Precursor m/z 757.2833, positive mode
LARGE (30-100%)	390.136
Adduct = [2M+Na]+
Formula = C16H19F2N5O3
Instrument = Bruker timsTOF Pro 2
Collision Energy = 20 eV
Ccs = 249.3
